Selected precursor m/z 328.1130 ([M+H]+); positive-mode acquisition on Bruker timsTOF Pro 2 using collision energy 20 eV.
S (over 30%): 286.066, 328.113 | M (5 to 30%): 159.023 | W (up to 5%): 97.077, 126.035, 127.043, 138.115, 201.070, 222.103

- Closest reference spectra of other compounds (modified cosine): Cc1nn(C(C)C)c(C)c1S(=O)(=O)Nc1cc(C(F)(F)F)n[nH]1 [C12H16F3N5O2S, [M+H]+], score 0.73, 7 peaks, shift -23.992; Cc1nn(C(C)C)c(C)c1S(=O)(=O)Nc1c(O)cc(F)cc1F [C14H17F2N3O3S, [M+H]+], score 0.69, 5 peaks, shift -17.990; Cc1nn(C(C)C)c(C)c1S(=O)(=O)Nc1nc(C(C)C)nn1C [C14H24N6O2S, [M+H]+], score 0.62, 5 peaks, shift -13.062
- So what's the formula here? C14H18FN3O3S
- Major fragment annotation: 286.066 C11H13FN3O3S+; 159.023 C5H7N2O2S+; 97.077 C5H9N2+
- Sum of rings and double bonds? 7
- Key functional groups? phenol; aniline nitrogen; sulfonamide; benzene ring; pyrazole; aryl fluoride
- Assigned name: N-(2-fluoro-5-hydroxyphenyl)-3,5-dimethyl-1-(propan-2-yl)-1H-pyrazole-4-sulfonamide
- Annotated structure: Cc1nn(C(C)C)c(C)c1S(=O)(=O)Nc1cc(O)ccc1F
